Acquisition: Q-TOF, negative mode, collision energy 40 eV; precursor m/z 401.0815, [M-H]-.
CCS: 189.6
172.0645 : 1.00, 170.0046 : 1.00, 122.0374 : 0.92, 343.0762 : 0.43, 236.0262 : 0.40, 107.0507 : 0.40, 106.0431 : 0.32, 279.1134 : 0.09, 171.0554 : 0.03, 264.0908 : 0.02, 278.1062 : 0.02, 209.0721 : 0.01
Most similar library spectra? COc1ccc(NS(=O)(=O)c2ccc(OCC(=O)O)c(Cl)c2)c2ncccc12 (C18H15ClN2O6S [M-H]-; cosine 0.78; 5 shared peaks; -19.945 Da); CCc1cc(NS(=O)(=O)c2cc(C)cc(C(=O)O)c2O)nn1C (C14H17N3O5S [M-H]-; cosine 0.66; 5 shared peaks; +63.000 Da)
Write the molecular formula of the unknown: C19H18N2O6S
Assigned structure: O=S(=O)(Nc1ccc2oc(C3CC3)nc2c1)c1ccc(OCC(=O)O)c(C)c1
